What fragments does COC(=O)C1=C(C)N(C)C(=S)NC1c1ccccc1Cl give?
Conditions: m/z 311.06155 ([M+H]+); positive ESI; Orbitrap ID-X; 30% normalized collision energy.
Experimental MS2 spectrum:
{56.04919 = 1000, 220.05229 = 816 "C12H11ClNO+", 252.07852 = 780 "C13H15ClNO2+", 206.03651 = 177 "C11H9ClNO+", 311.05997 = 133 "C14H16ClN2O2S+", 170.05978 = 84 "C11H8NO+", 216.10181 = 76 "C13H14NO2+", 184.07548 = 67 "C12H10NO+", 163.03067 = 50 "C10H8Cl+", 238.06288 = 45 "C12H13ClNO2+", 74.00550 = 42 "C2H4NS+", 192.05721 = 33 "C11H11ClN+", 165.00980 = 30, 155.02547 = 26}
